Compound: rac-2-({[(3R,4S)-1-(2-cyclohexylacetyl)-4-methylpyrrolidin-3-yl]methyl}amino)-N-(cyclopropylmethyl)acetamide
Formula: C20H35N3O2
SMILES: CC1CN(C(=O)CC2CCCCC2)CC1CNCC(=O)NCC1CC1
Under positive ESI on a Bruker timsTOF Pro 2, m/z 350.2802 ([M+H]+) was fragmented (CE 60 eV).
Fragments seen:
peak_list = {68.049: (4, "C4H6N+"), 69.070: (8, "C5H9+"), 77.039: (2, "C6H5+"), 79.054: (7, "C6H7+"), 80.049: (5, "C5H6N+"), 81.057: (6, "C5H7N+"), 81.070: (4, "C6H9+"), 82.065: (4, "C5H8N+"), 83.085: (4, "C6H11+"), 84.081: (100, "C5H10N+"), 94.065: (12, "C6H8N+"), 96.081: (64, "C6H10N+"), 97.101: (18, "C7H13+"), 98.096: (32, "C6H12N+"), 108.081: (5, "C7H10N+"), 110.060: (3, "C6H8NO+"), 110.097: (14, "C7H12N+"), 126.092: (7, "C7H12NO+"), 127.123: (5, "C7H15N2+"), 208.170: (50, "C13H22NO+")}
CCS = 197.0
